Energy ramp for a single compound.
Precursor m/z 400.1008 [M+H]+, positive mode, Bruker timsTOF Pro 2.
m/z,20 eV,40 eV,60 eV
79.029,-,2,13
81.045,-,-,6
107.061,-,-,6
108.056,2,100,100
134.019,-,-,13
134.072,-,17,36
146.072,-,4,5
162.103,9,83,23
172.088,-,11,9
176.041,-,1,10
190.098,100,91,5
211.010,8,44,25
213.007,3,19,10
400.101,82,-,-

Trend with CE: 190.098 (C10H12N3O+) dominant early, 108.056 (C5H6N3+) dominant late.
- Fragment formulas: 211.010 C9H8ClN2S+, 190.098 C10H12N3O+, 176.041 C9H8N2S+, 172.088 C10H10N3+, 162.103 C9H12N3+, 134.072 C7H8N3+, 108.056 C5H6N3+, 79.029 C4H3N2+
- Based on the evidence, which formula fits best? C19H18ClN5OS
- Which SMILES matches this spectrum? O=C(Nc1nc(-c2ccccc2Cl)cs1)C1CCN(c2cnccn2)CC1
- Which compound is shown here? N-[4-(2-chlorophenyl)-1,3-thiazol-2-yl]-1-(pyrazin-2-yl)piperidine-4-carboxamide
